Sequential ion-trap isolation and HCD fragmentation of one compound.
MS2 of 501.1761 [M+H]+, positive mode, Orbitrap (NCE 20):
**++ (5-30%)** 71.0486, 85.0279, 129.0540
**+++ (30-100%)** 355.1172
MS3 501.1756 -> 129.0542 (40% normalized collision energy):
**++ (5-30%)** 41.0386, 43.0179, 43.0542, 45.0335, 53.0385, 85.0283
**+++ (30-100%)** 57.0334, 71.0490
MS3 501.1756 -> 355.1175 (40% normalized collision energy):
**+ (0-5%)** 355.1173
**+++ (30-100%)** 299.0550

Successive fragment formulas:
C26H29O10+ -(C20H20O7)-> C6H9O3+
C26H29O10+ -(C6H10O4)-> C20H19O6+
1. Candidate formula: C26H28O10
2. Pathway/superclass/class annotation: Shikimates and Phenylpropanoids / Flavonoids / Flavonols
3. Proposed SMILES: CC(C)=CCc1c(O)cc(O)c2c(=O)c(OC3OC(C)C(O)C(O)C3O)c(-c3ccc(O)cc3)oc12
4. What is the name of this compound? Baohuoside II
5. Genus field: Epimedium
